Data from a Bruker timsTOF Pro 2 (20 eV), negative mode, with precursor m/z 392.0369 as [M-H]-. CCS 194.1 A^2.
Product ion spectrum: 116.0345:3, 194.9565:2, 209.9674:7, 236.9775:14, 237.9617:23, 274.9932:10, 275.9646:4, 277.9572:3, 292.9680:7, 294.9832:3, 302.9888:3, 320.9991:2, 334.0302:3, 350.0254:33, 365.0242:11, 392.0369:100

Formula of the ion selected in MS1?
C15H15BrN5O3-
Fragment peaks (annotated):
365.0242 C14H14BrN4O3-, 350.0254 C13H13BrN5O2-, 292.9680 C10H6BrN4O2-, 274.9932 C11H8BrN4-, 236.9775 C8H6BrN4-
What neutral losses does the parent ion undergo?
CHN (hydrogen cyanide) to 365.0242; C2H2O (ketene) to 350.0254
Suggest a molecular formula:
C15H16BrN5O3
Molecular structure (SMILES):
CC(=O)N1CC(OCC(=O)Nc2cc(Br)ccc2-n2cncn2)C1
